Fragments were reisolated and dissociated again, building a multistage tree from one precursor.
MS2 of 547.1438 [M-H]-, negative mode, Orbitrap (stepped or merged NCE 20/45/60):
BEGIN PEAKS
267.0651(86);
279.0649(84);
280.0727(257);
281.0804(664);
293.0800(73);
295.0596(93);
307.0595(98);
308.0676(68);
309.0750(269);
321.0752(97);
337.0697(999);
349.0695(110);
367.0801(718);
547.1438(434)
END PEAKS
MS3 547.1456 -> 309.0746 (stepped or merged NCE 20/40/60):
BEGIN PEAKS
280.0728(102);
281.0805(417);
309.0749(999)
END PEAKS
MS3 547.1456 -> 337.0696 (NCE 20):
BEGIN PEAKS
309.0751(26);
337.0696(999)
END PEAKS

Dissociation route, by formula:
C26H27O13- -(C8H14O8)-> C18H13O5-
C26H27O13- -(C7H14O7)-> C19H13O6-
1. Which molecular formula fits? C26H28O13
2. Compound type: Phenylpropanoids and polyketides > Flavonoids > Flavonoid glycosides
3. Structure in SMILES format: O=c1cc(-c2ccccc2)oc2c(C3OCC(O)C(O)C3O)c(O)c(C3OC(CO)C(O)C(O)C3O)c(O)c12
4. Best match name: Chrysin 6-C-glucoside 8-C-arabinoside
